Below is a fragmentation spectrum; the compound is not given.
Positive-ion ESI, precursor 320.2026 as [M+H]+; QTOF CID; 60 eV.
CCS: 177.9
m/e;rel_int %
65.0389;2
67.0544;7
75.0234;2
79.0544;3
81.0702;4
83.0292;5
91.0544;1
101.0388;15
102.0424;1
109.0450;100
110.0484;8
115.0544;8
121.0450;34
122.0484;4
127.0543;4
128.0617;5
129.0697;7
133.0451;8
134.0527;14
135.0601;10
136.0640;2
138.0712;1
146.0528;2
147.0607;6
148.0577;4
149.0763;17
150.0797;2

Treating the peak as [M+H]+ leaves a neutral of 320.2026 - 1.0073 = 319.1953 Da.
Mass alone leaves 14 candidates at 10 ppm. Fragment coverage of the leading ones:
C19H26FNO2 +1.8 ppm, 87%
C12H23F2N7O +6.6 ppm, 55%
C14H24F3N5 -9.6 ppm, 52%
Chosen: C19H26FNO2. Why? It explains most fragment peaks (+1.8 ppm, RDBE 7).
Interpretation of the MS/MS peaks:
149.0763 C10H10F+, loss of C9H17NO2
134.0527 C9H7F+, loss of C10H20NO2
121.0450 C8H6F+, loss of C11H21NO2
109.0450 C7H6F+, loss of C12H21NO2; fluorobenzyl
101.0388 C8H5+, loss of C11H22FNO2
Which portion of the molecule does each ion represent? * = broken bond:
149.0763 *C1(c2cccc(F)c2)CCC1
Taken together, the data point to 1-(3-fluorophenyl)-N-{[(1S,3R)-3-(hydroxymethyl)cyclohexyl]methyl}cyclobutane-1-carboxamide (C19H26FNO2; O=C(NCC1CCCC(CO)C1)C1(c2cccc(F)c2)CCC1).
